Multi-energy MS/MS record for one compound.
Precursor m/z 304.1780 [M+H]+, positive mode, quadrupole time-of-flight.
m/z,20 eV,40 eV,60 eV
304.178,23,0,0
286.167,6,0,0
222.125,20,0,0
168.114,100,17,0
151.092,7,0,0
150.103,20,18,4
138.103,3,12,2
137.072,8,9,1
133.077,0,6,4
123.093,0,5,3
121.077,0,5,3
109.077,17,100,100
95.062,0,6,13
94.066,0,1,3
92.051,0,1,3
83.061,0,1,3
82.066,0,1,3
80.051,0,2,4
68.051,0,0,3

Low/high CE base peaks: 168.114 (C8H14N3O+) / 109.077 (C6H9N2+).
{"fragments": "222.125 C11H16N3O2+, 168.114 C8H14N3O+, 150.103 C8H12N3+, 138.103 C7H12N3+, 109.077 C6H9N2+, 95.062 C5H7N2+", "formula": "C15H21N5O2", "smiles": "Cc1n[nH]c(C)c1CC(=O)NC1CCOC1c1cnn(C)c1"}
